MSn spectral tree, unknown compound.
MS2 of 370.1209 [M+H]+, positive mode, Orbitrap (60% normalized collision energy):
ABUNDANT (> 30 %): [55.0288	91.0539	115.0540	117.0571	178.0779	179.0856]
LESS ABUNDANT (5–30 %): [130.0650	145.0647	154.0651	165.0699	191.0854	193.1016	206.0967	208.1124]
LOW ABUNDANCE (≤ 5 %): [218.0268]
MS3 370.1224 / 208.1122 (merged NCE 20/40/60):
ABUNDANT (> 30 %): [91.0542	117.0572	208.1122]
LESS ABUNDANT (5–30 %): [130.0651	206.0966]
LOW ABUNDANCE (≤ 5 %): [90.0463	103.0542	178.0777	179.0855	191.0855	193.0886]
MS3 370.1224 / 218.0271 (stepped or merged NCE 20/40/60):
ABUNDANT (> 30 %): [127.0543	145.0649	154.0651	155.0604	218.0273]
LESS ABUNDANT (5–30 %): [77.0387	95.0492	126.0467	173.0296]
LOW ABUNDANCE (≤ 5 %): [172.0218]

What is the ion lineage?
C19H20N3O3S+, minus C4H6N2O3S gives C15H14N+
Candidate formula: C19H19N3O3S
Structure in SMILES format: Cc1onc(N)c1S(=O)(=O)N1Cc2ccccc2C(c2ccccc2)C1
Identify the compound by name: 5-methyl-4-[(4-phenyl-1,2,3,4-tetrahydroisoquinolin-2-yl)sulfonyl]-1,2-oxazol-3-amine
